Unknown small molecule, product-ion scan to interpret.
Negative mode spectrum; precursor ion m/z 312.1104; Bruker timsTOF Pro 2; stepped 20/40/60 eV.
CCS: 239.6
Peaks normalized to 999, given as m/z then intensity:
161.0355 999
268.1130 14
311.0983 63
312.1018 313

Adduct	[M-H]-
Neutral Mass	313.1175
Formula	C15H15N5O3
Groups	amide; benzene ring; pyrazole; pyrimidine
Smiles	Cn1nccc1NC(=O)CCn1c(=O)[nH]c(=O)c2ccccc21
